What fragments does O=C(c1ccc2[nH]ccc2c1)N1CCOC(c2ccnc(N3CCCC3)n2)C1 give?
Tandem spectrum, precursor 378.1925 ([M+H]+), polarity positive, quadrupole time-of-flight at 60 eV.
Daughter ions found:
M/Z          RA           ion
--------------------------------------
89.039       7
108.056      6            C5H6N3+
116.050      100          C8H6N+
122.072      2            C6H8N3+
138.067      2            C6H8N3O+
144.045      98           C9H6NO+
150.067      26           C7H8N3O+
187.087      10           C11H11N2O+
190.098      6            C10H12N3O+
192.114      12           C10H14N3O+
CCS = 194.8
